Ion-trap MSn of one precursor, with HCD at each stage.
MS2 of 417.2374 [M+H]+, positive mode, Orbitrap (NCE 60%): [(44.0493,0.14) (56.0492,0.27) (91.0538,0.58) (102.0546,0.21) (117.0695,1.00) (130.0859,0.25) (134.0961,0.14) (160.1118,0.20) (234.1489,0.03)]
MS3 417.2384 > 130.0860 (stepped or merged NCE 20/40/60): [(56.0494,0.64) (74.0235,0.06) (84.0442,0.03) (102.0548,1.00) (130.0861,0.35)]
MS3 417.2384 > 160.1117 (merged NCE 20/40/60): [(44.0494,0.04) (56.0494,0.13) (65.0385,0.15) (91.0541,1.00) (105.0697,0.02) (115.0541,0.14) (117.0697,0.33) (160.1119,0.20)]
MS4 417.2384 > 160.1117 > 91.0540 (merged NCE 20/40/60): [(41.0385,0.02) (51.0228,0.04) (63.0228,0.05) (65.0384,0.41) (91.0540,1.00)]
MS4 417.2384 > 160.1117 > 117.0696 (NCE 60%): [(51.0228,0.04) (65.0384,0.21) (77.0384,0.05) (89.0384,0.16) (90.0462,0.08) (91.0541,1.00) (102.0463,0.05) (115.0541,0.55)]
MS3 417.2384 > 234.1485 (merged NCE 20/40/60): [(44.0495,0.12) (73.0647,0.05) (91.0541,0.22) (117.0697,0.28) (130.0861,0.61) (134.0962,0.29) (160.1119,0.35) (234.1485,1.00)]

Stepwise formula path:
C23H33N2O5+ -(C17H21NO3)-> C6H12NO2+
C23H33N2O5+ -(C12H19NO5)-> C11H14N+ -(C4H7N)-> C7H7+
C23H33N2O5+ -(C12H19NO5)-> C11H14N+ -(C2H5N)-> C9H9+
C23H33N2O5+ -(C9H13NO3)-> C14H20NO2+
Formula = C23H32N2O5
Name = Ramipril (Altace)
Smiles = N(C(C)C(=O)N1C(C(=O)O)CC2CCCC21)C(CCc1ccccc1)C(=O)OCC
